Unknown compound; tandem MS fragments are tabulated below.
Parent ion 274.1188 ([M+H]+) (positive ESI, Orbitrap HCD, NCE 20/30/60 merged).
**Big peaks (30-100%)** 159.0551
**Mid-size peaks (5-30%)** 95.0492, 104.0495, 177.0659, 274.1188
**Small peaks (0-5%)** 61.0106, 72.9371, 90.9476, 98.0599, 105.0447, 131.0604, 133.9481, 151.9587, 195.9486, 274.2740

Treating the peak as [M+H]+ leaves a neutral of 274.1188 - 1.0073 = 273.1115 Da.
11 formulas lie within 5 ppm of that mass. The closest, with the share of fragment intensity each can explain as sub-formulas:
C14H15N3O3 +0.7 ppm, 92%
C12H17F2N3S +1.5 ppm, 14%
C11H16FN3O4 -3.5 ppm, 16%
C9H16ClN7O +3.8 ppm, 16%
C8H16N7O2P +4.4 ppm, 30%
The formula C14H15N3O3 best accounts for the observed fragments, at +0.7 ppm and RDBE 9.
Can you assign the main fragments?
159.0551 C9H7N2O+, loss of C5H9NO2
131.0604 C8H7N2+, loss of C6H9NO3
98.0599 C5H8NO+, loss of C9H8N2O2
Substructure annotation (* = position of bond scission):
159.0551 *C(=O)c1nn(C)c2ccccc12
131.0604 *c1nn(C)c2ccccc12
Correct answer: c1cccc2c(C(=O)N3CCC(C(=O)O)C3)nn(C)c12 with formula C14H15N3O3
